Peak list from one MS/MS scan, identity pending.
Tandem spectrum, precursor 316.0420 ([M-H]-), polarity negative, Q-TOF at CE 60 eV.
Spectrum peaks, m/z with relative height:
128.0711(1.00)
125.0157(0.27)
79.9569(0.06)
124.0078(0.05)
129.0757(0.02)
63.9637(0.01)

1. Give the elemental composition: C13H16ClNO4S
2. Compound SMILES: C1CCCN(S(=O)(=O)Cc2ccccc2Cl)C1C(=O)O
